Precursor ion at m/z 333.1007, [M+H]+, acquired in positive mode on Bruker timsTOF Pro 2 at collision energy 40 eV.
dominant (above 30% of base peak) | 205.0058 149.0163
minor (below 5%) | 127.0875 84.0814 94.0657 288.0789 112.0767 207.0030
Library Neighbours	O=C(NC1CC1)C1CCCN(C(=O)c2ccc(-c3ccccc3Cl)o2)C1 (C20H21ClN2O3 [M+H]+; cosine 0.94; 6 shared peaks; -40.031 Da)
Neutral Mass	332.0928
Candidate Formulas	C8H19ClFN6O3P (+1.6 ppm), C17H17ClN2O3 (+2.0 ppm), C15H14ClFN6 (-5.5 ppm), C13H18F5O2P (-9.1 ppm); 81 CHNOPSFCl formulas within 10 ppm
Formula	C17H17ClN2O3
Groups	amide, benzene ring, piperidine, furan, aryl chloride
Smiles	NC(=O)C1CCCN(C(=O)c2ccc(-c3ccccc3Cl)o2)C1
